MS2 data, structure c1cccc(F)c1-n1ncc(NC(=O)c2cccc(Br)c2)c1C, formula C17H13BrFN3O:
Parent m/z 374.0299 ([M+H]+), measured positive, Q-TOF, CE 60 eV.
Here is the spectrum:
(75.0230, 6)
(76.0306, 5)
(95.0295, 4)
(136.0569, 7)
(154.9498, 100)
(182.9449, 27)
CCS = 183.5
